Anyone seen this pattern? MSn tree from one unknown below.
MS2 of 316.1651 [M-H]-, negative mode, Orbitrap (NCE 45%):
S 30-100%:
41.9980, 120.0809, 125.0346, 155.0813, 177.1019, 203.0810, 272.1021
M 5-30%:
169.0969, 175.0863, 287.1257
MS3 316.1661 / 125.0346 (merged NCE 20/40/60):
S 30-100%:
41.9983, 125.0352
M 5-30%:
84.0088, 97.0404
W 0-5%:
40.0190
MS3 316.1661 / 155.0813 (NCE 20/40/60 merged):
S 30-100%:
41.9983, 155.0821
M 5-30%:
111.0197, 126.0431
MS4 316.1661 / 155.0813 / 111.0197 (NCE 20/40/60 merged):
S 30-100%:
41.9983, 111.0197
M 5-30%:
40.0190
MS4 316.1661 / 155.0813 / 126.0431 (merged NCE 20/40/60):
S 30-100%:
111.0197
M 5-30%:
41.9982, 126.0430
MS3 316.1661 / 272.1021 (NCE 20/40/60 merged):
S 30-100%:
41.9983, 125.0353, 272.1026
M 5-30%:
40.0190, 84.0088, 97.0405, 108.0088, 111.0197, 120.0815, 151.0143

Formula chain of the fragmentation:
C17H22N3O3-, minus C3H8 gives C14H14N3O3-
Write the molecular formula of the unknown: C17H23N3O3. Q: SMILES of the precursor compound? CCC1(CC)NC(=O)N(CC(=O)Nc2cc(C)cc(C)c2)C1=O. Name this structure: 2-(4,4-diethyl-2,5-dioxoimidazolidin-1-yl)-N-(3,5-dimethylphenyl)acetamide.
